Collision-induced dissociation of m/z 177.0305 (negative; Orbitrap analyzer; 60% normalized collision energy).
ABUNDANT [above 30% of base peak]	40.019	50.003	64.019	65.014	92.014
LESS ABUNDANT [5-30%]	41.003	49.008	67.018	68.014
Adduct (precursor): [M-H]-. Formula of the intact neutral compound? C8H6N2O3. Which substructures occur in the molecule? carboxylic acid; furan; pyrazole. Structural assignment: [nH]1nc(C(=O)O)cc1-c1ccco1.
